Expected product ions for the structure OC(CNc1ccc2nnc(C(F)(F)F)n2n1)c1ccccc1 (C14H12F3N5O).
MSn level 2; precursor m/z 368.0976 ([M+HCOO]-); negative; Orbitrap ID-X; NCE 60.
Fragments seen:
{187.0226, 100} <C6H2F3N4->, {159.0167, 24}, {87.9998, 8}, {162.0274, 8}, {189.0383, 6} <C6H4F3N4->, {108.0060, 5}, {160.0119, 5}, {202.0335, 5} <C6H3F3N5->
